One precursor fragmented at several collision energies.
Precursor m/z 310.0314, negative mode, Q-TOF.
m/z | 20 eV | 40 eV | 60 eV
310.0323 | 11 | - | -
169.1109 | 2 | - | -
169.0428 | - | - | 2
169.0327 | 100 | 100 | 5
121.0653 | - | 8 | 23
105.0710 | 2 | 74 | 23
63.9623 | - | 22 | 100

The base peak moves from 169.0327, C8H9O2S-, at the lowest energy to 63.9623, O2S-, at the highest.
Which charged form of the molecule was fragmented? [M-H]-
Main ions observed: 169.0327 C8H9O2S-, 105.0710 C8H9-, 63.9623 O2S-
Give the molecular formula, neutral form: C14H14ClNO3S
Which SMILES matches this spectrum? Cc1ccc(C)c(S(=O)(=O)Nc2cc(Cl)ccc2O)c1
Best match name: N-(5-chloro-2-hydroxyphenyl)-2,5-dimethylbenzene-1-sulfonamide
